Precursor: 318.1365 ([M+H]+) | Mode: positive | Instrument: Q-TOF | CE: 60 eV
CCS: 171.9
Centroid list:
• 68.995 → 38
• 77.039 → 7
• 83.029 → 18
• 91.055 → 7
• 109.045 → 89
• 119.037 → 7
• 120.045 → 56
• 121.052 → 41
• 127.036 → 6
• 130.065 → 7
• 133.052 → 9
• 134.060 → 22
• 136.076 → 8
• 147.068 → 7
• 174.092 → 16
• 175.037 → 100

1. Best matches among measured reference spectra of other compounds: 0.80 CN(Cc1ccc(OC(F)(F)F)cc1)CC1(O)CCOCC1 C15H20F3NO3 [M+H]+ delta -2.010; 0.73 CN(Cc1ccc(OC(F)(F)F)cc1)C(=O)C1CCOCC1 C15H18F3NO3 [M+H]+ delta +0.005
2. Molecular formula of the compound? C17H20ClN3O
3. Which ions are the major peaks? 174.092 C11H12NO+, 134.060 C8H8NO+, 120.045 C7H6NO+
4. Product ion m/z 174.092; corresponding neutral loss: C6H9ClN2
5. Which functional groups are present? methoxy, aniline nitrogen, benzene ring, pyridine, piperidine, aryl chloride
6. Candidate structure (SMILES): COc1ccccc1N1CCC(Nc2ccc(Cl)cn2)CC1
7. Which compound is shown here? 5-chloro-N-[1-(2-methoxyphenyl)piperidin-4-yl]pyridin-2-amine
